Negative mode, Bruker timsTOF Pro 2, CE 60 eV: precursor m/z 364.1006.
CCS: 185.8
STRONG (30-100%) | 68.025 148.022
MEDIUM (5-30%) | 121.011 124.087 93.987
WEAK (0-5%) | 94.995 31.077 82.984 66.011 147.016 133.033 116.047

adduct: [M-H]-
formula: C16H20ClN5OS
fragments: 148.022 C8H6NS-; 121.011 C7H5S-; 68.025 C2H2N3-
rdbe: 9
smiles: O=C(NC1CCCc2sc(Cl)cc21)N1CCCC(n2cncn2)C1
